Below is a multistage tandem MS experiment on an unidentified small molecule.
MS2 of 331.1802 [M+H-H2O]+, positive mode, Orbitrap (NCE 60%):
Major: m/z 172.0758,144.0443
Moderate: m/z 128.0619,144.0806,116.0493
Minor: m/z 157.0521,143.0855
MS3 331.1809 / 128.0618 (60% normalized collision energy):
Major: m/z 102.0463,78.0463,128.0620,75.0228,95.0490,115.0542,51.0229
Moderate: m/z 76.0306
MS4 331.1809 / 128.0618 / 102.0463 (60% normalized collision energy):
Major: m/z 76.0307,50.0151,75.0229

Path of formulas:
C22H23N2O+, minus C12H15N2O gives C10H8+, minus C2H2 gives C8H6+
FORMULA	C22H24N2O2
SMILES	CCn1cc(C(=O)NCC2(C(O)c3ccccc3)CC2)c2ccccc21
